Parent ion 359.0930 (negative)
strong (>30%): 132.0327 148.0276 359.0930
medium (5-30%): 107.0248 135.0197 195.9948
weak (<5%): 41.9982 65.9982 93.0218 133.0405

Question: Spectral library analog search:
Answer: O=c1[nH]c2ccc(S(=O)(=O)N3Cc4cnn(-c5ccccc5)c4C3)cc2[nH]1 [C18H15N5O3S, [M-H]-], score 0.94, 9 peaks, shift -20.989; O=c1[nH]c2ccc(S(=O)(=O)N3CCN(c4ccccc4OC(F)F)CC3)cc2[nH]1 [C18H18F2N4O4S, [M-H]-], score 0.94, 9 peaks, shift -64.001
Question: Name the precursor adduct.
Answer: [M-H]-
Question: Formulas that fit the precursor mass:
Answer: C15H16N6O3S (-0.5 ppm), C9H19Cl2FN8O2 (+3.0 ppm), C12H22F2N2O4S2 (+3.8 ppm), C15H19ClF2N4S (+4.4 ppm), C8H18F5N4O4P (+4.7 ppm); 58 CHNOPSFCl formulas within 5 ppm
Question: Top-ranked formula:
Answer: C15H16N6O3S
Question: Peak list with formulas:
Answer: 195.9948 C7H4N2O3S-; 41.9982 CNO-
Question: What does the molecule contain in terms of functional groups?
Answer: sulfonamide, benzene ring, piperazine, imidazole
Question: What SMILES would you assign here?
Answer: O=c1[nH]c2ccc(S(=O)(=O)N3CCN(c4cccnn4)CC3)cc2[nH]1
Question: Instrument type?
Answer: Orbitrap ID-X
Question: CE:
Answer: stepped or merged NCE 20/45/60
